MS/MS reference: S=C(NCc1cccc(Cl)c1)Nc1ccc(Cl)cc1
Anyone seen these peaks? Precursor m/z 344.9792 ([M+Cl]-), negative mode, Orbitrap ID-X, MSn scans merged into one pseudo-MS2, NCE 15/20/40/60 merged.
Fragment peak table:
strong (>30%): 126.011 309.001
medium (5-30%): 57.976 146.007 181.983
weak (<5%): 135.996 136.022 150.012
